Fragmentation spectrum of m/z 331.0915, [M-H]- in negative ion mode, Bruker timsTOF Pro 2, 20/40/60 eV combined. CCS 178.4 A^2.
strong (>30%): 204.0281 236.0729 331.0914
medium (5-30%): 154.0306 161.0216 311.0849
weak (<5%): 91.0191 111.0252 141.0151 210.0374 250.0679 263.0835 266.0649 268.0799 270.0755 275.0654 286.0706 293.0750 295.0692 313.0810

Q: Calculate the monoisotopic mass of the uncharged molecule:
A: 332.0984
Q: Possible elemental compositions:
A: C14H15F3N2O4 (+1.2 ppm), C8H19F2N6O2PS (-2.4 ppm), C15H16F4N2S (+5.3 ppm), C9H18F2N4O5S (+6.6 ppm), C20H13FN2O2 (+8.0 ppm); 80 CHNOPSFCl formulas within 10 ppm
Q: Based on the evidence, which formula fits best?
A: C14H15F3N2O4
Q: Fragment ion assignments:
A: 311.0849 C14H13F2N2O4-, 275.0654 C11H10F3N2O3-, 263.0835 C13H12FN2O3-, 236.0729 C12H11FNO3-, 204.0281 C8H5F3NO2-, 161.0216 C7H4F3O-, 154.0306 C7H5FNO2-, 111.0252 C6H4FO-
Q: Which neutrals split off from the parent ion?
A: FH (hydrogen fluoride) to 311.0849
Q: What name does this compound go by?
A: 1-[4-(difluoromethoxy)-2-fluorobenzoyl]-4-hydroxypiperidine-4-carboxamide
Q: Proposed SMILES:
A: NC(=O)C1(O)CCN(C(=O)c2ccc(OC(F)F)cc2F)CC1
